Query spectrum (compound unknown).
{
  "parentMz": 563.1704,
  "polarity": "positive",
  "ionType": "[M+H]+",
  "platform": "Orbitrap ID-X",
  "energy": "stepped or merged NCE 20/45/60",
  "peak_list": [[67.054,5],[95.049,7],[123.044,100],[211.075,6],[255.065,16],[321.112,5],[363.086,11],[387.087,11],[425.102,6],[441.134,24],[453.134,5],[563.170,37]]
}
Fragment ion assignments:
441.134 C27H21O6+; 425.102 C26H17O6+; 387.087 C23H15O6+; 363.086 C21H15O6+; 255.065 C15H11O4+; 211.075 C14H11O2+; 123.044 C7H7O2+; 95.049 C6H7O+
Fragment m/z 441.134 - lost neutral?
C7H6O2
Anyone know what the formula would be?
C34H26O8
Identify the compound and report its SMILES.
CC1=CC2c3c(O)cc(-c4cc5ccc(O)cc5o4)cc3OC3(c4ccc(O)cc4O)Oc4cc(O)ccc4C(C1)C23
Assigned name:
Albanol A
